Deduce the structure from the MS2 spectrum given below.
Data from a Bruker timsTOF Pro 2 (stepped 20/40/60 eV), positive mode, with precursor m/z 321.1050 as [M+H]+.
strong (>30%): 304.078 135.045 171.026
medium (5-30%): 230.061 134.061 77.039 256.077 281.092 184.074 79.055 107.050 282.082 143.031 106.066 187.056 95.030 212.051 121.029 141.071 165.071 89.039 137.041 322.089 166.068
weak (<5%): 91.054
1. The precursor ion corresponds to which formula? C16H15F2N2O3+
2. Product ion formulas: 304.078 C16H12F2NO3+, 171.026 C8H5F2O2+, 135.045 C8H7O2+
3. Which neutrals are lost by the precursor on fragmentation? H3N (ammonia) to 304.078
4. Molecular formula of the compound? C16H14F2N2O3
5. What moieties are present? amide, benzene ring
6. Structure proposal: NC(=O)c1cccc(CNC(=O)c2cccc(OC(F)F)c2)c1
